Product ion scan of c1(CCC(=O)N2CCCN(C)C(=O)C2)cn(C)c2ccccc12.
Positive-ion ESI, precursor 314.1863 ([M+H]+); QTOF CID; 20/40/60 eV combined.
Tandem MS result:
314.186:8[C18H24N3O2+] 186.092:7[C12H12NO+] 144.081:100[C10H10N+] 143.074:6[C10H9N+] 129.103:22[C6H13N2O+] 128.050:4[C9H6N+] 117.066:2 103.054:3 101.107:5[C5H13N2+] 77.039:2[C6H5+]
Collision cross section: 163.5
